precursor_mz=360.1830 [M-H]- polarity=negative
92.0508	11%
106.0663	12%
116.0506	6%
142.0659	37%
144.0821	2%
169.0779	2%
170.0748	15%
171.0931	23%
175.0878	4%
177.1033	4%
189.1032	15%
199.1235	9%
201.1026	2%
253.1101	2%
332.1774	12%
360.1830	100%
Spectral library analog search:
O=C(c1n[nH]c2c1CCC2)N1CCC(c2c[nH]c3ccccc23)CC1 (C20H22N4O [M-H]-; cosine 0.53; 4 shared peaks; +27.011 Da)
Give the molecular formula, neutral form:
C21H23N5O
Identify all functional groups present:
amide, tertiary amine, benzene ring
Any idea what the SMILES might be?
Cc1ccccc1NC(=O)C(C)N1CCc2c(nnn2-c2ccccc2)C1
Which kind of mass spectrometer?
Bruker timsTOF Pro 2
Energy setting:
20/40/60 eV combined
CCS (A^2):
190.2
